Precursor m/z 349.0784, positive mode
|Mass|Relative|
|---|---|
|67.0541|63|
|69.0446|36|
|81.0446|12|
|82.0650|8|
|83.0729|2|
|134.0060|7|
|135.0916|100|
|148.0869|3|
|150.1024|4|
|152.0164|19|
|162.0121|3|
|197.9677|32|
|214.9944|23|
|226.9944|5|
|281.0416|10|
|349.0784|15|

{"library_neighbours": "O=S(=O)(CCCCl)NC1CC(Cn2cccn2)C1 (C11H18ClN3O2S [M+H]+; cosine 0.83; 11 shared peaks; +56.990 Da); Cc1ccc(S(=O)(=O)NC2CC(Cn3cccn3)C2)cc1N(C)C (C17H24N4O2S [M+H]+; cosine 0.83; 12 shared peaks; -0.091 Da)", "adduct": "[M+H]+", "candidate_formulas": "C15H16N4O2S2 (-1.0 ppm), C12H23ClFO4PS (-4.6 ppm), C13H7F3N8O (+4.7 ppm); 58 CHNOPSFCl formulas within 5 ppm", "formula": "C15H16N4O2S2", "groups": "sulfonamide; pyridine; thiophene; pyrazole", "smiles": "c1c(S(=O)(=O)NC2CC(Cn3cccn3)C2)cnc2ccsc12", "instrument": "Orbitrap ID-X", "collision_energy": "NCE 30%"}
